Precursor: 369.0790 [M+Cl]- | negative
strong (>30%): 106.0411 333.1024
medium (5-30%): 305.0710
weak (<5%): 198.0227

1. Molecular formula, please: C15H18N4O3S
2. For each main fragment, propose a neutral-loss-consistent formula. 333.1024 C15H17N4O3S-, 305.0710 C13H13N4O3S-, 106.0411 C5H4N3-
3. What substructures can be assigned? sulfonamide, benzene ring, imidazole, pyrazole
4. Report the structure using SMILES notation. n1ccc2n(CCNS(=O)(=O)c3ccccc3OCC)ccn12
5. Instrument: Orbitrap ID-X, MSn scans merged into one pseudo-MS2
6. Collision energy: NCE 15/20/40/60 merged
